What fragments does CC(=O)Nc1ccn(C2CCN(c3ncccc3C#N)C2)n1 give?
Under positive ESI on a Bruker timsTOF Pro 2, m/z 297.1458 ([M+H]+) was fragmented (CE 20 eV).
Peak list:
mz,intensity
155.0611,2
172.0875,33
255.1358,100
279.1348,13
297.1461,45
